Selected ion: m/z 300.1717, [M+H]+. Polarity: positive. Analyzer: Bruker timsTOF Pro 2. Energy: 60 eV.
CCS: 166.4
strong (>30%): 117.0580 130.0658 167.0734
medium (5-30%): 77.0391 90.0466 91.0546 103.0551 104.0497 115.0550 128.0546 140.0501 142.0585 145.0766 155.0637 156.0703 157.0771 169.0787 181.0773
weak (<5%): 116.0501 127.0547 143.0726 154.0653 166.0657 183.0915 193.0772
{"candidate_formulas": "C10H21N9S (+1.2 ppm), C8H23FN7O2P (+3.1 ppm), C17H21N3O2 (+3.5 ppm), C14H22F5N (-9.4 ppm); 22 CHNOPSFCl formulas within 10 ppm", "formula": "C17H21N3O2", "fragments": "181.0773 C12H9N2+, 169.0787 C11H9N2+, 167.0734 C12H9N+, 157.0771 C10H9N2+, 156.0703 C10H8N2+, 145.0766 C9H9N2+, 91.0546 C7H7+, 77.0391 C6H5+", "diagnostic_ions": "77.0391 = phenyl", "smiles": "c1ccc(-n2nccc2C2OCCC2NC2CCOC2)cc1"}
